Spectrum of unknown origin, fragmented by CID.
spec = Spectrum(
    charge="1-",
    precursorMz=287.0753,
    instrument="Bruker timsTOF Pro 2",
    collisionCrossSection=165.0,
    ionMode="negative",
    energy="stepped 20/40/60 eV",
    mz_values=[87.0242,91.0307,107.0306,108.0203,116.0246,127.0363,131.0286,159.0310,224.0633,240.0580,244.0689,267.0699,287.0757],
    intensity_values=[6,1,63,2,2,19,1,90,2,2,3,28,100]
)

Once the [M-H]- adduct is accounted for, M = 287.0753 + 1.0073 = 288.0826 Da.
formula_candidates=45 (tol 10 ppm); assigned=C14H10F2N4O; error=+1.1 ppm; rdbe=11
Working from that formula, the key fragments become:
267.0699 C14H8FN4O-, loss of hydrogen fluoride (FH)
159.0310 C7H3N4O-, loss of C7H6F2
127.0363 C7H5F2-, loss of C7H4N4O
107.0306 C7H4F-, loss of C7H5FN4O
87.0242 C7H3-, loss of C7H6F2N4O
Suggested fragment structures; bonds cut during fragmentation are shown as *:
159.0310 *C(=O)Nc1ccc2nncn2c1
127.0363 *c1cc(C)c(F)cc1F
On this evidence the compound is 2,4-difluoro-5-methyl-N-{[1,2,4]triazolo[4,3-a]pyridin-6-yl}benzamide (C14H10F2N4O), SMILES Cc1cc(C(=O)Nc2ccc3nncn3c2)c(F)cc1F.
